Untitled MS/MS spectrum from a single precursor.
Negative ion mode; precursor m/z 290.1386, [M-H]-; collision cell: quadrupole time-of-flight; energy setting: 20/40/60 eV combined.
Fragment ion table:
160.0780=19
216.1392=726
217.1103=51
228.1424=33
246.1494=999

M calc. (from [M-H]-): 290.1386 + 1.0073 = 291.1459 Da
Elemental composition C16H21NO4 (-4.1 ppm, RDBE 7), picked from 19 formulas within 10 ppm.
Annotated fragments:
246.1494 C15H20NO2-, loss of carbon dioxide (CO2)
217.1103 C13H15NO2-, loss of C3H5O2
216.1392 C14H18NO-, loss of C2H2O3
Candidate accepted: OC(=O)C(CC)(NC(=O)C1CCCOC1)c1ccccc1, C16H21NO4.
